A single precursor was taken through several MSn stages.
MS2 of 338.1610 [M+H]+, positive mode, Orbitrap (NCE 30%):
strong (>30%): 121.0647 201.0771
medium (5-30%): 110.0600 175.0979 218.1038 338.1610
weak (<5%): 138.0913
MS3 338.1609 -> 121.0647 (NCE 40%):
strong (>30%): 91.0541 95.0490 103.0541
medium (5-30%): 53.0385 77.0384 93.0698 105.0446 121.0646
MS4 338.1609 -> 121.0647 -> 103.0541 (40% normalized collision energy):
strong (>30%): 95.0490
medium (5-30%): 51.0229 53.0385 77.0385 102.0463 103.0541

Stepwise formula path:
C18H20N5O2+ -(C10H11N5O)-> C8H9O+ -(H2O)-> C8H7+
1. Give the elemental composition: C18H19N5O2
2. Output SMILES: O=C(NCCc1ccc(O)cc1)Nc1ccn(Cc2ccccn2)n1
